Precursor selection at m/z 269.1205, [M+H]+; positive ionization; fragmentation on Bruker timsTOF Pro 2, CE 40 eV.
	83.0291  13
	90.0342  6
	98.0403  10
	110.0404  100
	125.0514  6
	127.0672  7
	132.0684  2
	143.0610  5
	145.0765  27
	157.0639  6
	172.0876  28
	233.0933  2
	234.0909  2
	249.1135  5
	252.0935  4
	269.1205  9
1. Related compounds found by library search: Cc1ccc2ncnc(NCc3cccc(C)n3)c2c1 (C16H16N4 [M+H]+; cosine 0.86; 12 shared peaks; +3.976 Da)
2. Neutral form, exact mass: 268.1124
3. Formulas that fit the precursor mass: C12H14F2N4O (-1.3 ppm), C15H13FN4 (+3.0 ppm), C11H21FO4S (-4.6 ppm), C11H22Cl2N2O (+8.6 ppm); 21 CHNOPSFCl formulas within 10 ppm
4. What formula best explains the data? C15H13FN4
5. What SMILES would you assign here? Cc1ccc2ncnc(NCc3ncccc3F)c2c1
